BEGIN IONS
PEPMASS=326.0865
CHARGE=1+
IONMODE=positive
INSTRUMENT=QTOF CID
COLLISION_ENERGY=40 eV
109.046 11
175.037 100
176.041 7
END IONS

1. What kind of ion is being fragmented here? [M+H]+
2. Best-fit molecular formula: C13H10F3N5O2
3. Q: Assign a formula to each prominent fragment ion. 175.037 C8H6F3O+
4. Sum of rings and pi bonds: 10
5. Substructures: benzene ring, pyrazole, trifluoromethyl
6. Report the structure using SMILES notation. Cn1ncc2c(=O)n(Cc3ccc(OC(F)(F)F)cc3)nnc21
